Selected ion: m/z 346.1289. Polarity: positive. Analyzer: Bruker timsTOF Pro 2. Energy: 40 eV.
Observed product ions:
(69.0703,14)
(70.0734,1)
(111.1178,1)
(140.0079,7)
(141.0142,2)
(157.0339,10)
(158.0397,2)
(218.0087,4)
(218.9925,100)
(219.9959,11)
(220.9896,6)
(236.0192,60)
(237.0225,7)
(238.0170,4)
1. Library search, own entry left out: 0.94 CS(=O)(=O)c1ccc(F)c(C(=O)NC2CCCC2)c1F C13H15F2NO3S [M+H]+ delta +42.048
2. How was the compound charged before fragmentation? [M+H]+
3. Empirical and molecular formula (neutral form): C16H21F2NO3S
4. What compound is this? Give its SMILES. CS(=O)(=O)c1ccc(F)c(C(=O)NC2CCCCCCC2)c1F
